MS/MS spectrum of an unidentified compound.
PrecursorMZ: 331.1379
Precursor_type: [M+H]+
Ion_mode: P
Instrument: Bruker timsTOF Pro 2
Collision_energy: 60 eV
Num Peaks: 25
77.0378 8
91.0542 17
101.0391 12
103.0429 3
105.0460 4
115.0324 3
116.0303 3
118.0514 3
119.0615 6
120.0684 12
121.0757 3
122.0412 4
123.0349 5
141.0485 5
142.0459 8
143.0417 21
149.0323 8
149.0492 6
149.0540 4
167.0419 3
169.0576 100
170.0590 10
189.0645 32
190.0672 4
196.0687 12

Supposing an [M+H]+ ion, M works out to 331.1379 - 1.0073 = 330.1306 Da.
Of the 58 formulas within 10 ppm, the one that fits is C14H17F3N4O2 (+0.8 ppm, RDBE 7).
Fragment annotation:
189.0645 C8H8F3N2+, loss of C6H10N2O2
169.0576 C8H7F2N2+, loss of C6H11FN2O2
149.0323 C5H4F3N2+, loss of C9H14N2O2
143.0417 C6H5F2N2+, loss of C8H13FN2O2
120.0684 C7H8N2+, loss of C7H10F3N2O2
Rough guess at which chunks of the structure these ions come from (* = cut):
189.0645 *C1CCc2[nH]nc(C(F)(F)F)c2C1
120.0684 *c1n[nH]c2c1CC(*)CC2
Compound: C(C)N1CN(C(=O)C2CCc3[nH]nc(C(F)(F)F)c3C2)CC1=O; Formula: C14H17F3N4O2
